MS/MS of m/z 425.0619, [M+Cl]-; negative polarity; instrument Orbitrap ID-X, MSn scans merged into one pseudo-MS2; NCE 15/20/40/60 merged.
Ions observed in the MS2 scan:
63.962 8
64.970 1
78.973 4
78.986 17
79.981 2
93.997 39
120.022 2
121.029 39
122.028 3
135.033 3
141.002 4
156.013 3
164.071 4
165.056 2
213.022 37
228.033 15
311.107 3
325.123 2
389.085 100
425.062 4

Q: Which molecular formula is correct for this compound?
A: C15H22N2O6S2
Q: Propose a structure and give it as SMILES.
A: CCOC(=O)c1cccc(S(=O)(=O)N2CCCC(NS(C)(=O)=O)C2)c1
